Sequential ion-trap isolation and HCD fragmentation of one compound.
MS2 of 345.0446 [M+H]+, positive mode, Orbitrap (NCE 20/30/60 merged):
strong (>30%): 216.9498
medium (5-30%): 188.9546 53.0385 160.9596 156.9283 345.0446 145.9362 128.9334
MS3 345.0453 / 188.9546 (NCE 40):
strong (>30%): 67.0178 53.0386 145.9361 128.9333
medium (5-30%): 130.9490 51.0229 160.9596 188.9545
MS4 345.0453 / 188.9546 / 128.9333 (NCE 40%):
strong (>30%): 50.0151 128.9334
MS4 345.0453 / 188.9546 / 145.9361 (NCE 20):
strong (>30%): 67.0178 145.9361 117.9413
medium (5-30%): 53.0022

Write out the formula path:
C13H18BrN2O4+, minus C7H12N2O2 gives C6H6BrO2+, minus C2H4O2 gives C4H2Br+
C13H18BrN2O4+, minus C7H12N2O2 gives C6H6BrO2+, minus C2H3O gives C4H3BrO+
Question: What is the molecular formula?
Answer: C13H17BrN2O4
Question: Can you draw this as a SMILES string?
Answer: COC(=O)c1cc(Br)oc1CN1CCN(C(C)=O)CC1
